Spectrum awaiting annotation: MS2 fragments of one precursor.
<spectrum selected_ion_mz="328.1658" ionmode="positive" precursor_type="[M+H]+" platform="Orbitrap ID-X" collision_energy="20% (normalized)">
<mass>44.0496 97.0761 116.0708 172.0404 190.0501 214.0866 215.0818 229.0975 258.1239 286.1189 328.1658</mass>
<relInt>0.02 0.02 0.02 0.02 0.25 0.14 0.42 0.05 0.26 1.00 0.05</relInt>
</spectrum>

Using [M+H]+, the arithmetic 328.1658 - 1.0073 gives 327.1585 Da for M.
My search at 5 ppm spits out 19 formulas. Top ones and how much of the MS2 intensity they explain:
C10H23ClFN7O2 -0.2 ppm, 99%
C9H23FN7O3P +0.4 ppm, 99%
C18H21N3O3 +0.7 ppm, 99%
C16H23F2N3S +1.4 ppm, 59%
C10H25N5O5S +2.7 ppm, 61%
Rather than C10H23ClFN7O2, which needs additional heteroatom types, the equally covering C18H21N3O3 is selected (+0.7 ppm, RDBE 10).
Can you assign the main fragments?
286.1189 C15H16N3O3+, loss of propene (C3H6)
258.1239 C14H16N3O2+, loss of C4H6O
229.0975 C13H13N2O2+, loss of C5H9NO
215.0818 C12H11N2O2+, loss of C6H11NO
214.0866 C13H12NO2+, loss of C5H10N2O
Interpreted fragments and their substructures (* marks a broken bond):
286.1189 *Oc1nc2ccccc2cc1C(=O)N1CCCNC(=O)C1
229.0975 *N(*)C(=O)c1cc2ccccc2nc1OCCC
214.0866 *C(=O)c1cc2ccccc2nc1OCCC
Our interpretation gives 4-(2-propoxyquinoline-3-carbonyl)-1,4-diazepan-2-one (C18H21N3O3): CCCOc1nc2ccccc2cc1C(=O)N1CCCNC(=O)C1
